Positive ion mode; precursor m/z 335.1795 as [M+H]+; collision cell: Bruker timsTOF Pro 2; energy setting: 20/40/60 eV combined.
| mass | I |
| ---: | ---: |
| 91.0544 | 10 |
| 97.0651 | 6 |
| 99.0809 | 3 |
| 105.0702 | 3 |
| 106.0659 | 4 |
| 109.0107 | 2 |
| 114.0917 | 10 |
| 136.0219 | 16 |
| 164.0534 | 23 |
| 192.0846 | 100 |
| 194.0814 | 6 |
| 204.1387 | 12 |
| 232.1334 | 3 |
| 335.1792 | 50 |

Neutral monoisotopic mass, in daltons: 334.1715
What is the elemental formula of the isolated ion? C18H27N2O2S+
Fragment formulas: 232.1334 C14H18NO2+; 204.1387 C13H18NO+; 192.0846 C11H14NS+; 164.0534 C9H10NS+; 114.0917 C6H12NO+; 106.0659 C7H8N+; 97.0651 C6H9O+; 91.0544 C7H7+
Annotate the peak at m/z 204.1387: C13H18NO+
The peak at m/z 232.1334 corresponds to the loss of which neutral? C4H9NS
Diagnostic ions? 91.0544 = benzyl/tropylium
Assigned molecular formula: C18H26N2O2S
Count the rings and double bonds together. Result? 7
Groups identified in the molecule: amide, tertiary amine, thioether, benzene ring
Exam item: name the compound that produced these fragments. N-[1-(oxolan-2-yl)ethyl]-2-phenyl-2-(thiomorpholin-4-yl)acetamide
Tentative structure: CC(NC(=O)C(c1ccccc1)N1CCSCC1)C1CCCO1
